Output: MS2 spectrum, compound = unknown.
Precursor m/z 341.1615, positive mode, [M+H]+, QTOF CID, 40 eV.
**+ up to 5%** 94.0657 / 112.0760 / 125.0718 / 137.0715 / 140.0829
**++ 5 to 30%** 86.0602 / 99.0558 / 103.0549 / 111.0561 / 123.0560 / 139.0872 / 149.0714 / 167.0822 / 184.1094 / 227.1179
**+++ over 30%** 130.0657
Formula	C18H20N4O3
Smiles	n1(C)cc(OC2COCC2NC(=O)Cc2ccccc2CC#N)cn1
